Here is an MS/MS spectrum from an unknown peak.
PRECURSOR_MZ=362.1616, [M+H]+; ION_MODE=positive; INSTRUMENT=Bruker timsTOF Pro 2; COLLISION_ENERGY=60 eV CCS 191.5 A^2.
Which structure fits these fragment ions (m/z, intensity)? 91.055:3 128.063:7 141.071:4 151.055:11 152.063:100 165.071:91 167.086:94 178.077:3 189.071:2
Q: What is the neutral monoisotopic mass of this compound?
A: 361.1539
Q: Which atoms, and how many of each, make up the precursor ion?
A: C20H20N5O2+
Q: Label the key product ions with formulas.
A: 167.086 C13H11+; 165.071 C13H9+; 91.055 C7H7+
Q: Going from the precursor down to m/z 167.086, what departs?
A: C7H9N5O2
Q: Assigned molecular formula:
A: C20H19N5O2
Q: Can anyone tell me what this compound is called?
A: 1-[1-(2,2-diphenylacetyl)azetidin-3-yl]-1H-1,2,3-triazole-4-carboxamide
Q: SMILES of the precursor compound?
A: NC(=O)c1cn(C2CN(C(=O)C(c3ccccc3)c3ccccc3)C2)nn1
